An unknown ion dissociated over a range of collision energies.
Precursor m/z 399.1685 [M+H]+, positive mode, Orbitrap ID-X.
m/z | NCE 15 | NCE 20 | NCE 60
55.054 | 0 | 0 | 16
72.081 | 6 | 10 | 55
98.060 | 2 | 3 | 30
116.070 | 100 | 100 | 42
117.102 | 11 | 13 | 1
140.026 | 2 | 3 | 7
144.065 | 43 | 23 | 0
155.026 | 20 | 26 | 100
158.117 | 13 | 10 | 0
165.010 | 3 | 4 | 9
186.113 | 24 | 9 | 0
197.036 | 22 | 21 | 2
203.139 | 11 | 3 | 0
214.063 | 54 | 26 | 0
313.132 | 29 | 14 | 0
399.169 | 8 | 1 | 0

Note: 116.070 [C5H10NO2+] is the top peak at low CE, replaced by 155.026 [C8H8ClO+] once the energy is high.
{"fragments": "313.132 C15H22ClN2O3+, 214.063 C10H13ClNO2+, 203.139 C9H19N2O3+, 197.036 C10H10ClO2+, 186.113 C9H16NO3+, 158.117 C8H16NO2+, 155.026 C8H8ClO+, 144.065 C6H10NO3+", "formula": "C19H27ClN2O5", "name": "(S,S)-Valifenalate", "smiles": "COC(=O)CC(NC(=O)C(NC(=O)OC(C)C)C(C)C)c1ccc(Cl)cc1"}
